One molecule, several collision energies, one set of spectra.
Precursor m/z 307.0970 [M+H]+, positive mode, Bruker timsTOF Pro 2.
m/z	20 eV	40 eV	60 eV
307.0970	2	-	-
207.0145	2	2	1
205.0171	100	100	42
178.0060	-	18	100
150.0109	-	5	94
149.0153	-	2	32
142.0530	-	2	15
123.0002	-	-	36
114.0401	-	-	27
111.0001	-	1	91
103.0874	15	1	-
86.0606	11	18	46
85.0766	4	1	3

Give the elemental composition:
C14H15ClN4O2
Proposed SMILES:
NC(=O)CCCNC(=O)c1c[nH]nc1-c1cccc(Cl)c1
